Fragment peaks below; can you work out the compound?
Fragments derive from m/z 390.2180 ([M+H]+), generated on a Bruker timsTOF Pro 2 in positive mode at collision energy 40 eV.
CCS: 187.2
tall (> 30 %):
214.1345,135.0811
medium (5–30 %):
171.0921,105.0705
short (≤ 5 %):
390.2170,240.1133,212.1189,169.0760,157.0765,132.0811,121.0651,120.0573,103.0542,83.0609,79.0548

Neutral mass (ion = [M+H]+): 390.2180 - 1.0073 = 389.2107 Da.
Taking C24H27N3O2 from the 62 candidates at 10 ppm (+1.0 ppm error, RDBE 13).
My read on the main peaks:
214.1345 C13H16N3+, loss of C11H12O2
171.0921 C11H11N2+, loss of C13H17NO2
157.0765 C10H9N2+, loss of C14H19NO2
135.0811 C9H11O+, loss of C15H17N3O
105.0705 C8H9+, loss of C16H19N3O2
The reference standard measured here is 1-[4-(isoquinolin-4-yl)piperazin-1-yl]-3-(2-methoxyphenyl)butan-1-one, C24H27N3O2, COc1ccccc1C(C)CC(=O)N1CCN(c2cncc3ccccc23)CC1.
A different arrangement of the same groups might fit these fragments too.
